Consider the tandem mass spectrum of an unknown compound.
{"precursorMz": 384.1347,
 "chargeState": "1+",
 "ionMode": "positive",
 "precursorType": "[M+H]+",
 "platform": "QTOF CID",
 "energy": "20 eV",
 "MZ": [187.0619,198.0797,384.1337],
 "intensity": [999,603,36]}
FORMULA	C18H18ClN7O
SMILES	O=C(Nc1cccnc1-n1cccn1)N1CCN(c2ccncc2Cl)CC1
